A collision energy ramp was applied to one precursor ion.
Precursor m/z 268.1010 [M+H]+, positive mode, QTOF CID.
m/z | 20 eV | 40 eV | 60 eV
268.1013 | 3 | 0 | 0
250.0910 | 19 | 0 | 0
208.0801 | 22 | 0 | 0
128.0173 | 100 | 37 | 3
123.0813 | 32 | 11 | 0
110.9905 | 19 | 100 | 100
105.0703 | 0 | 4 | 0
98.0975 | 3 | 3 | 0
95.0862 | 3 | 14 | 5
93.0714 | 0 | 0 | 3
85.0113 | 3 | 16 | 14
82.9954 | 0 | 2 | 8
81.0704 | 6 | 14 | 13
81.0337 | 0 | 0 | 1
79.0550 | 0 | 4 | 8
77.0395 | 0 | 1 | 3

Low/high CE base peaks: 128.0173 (C5H6NOS+) / 110.9905 (C5H3OS+).
Give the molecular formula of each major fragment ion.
250.0910 C13H16NO2S+; 208.0801 C11H14NOS+; 128.0173 C5H6NOS+; 123.0813 C8H11O+; 110.9905 C5H3OS+; 95.0862 C7H11+; 85.0113 C4H5S+; 81.0704 C6H9+
Molecular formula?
C13H17NO3S
Predicted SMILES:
O=C(O)CC1(NC(=O)c2cccs2)CCCCC1
Best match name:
2-[1-(thiophene-2-amido)cyclohexyl]acetic acid
